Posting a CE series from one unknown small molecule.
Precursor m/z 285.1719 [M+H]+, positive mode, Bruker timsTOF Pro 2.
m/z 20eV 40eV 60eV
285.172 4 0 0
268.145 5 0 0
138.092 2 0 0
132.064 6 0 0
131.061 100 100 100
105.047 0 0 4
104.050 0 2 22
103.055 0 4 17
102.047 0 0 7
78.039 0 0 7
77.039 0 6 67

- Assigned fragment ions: 131.061 C8H7N2+; 104.050 C7H6N+; 103.055 C8H7+; 77.039 C6H5+
- Identify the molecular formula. C16H20N4O
- Please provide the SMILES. O=C1CCC(NCc2ccc3cn[nH]c3c2)C2(CCC2)N1
